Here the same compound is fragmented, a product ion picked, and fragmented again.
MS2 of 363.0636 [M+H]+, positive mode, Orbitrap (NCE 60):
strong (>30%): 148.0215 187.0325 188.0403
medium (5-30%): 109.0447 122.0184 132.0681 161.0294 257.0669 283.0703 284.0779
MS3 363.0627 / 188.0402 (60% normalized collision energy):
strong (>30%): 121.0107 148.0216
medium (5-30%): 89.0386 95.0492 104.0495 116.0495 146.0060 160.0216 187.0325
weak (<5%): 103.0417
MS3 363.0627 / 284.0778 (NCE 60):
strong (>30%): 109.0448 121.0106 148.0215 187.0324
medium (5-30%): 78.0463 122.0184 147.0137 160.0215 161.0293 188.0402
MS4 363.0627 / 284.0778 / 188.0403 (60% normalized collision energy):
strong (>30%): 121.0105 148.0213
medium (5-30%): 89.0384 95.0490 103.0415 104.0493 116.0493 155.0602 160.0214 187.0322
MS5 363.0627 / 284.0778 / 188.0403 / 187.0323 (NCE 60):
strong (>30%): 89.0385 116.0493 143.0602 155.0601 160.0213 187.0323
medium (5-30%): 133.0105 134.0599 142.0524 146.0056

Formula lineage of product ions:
C17H16FN2O2S2+, minus C7H8FO2S gives C10H8N2S+
C17H16FN2O2S2+, minus CH3O2S gives C16H13FN2S+, minus C6H5F gives C10H8N2S+, minus H gives C10H7N2S+
1. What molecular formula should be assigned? C17H15FN2O2S2
2. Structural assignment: CS(=O)(=O)Nc1ccc(-c2csc(Cc3ccc(F)cc3)n2)cc1
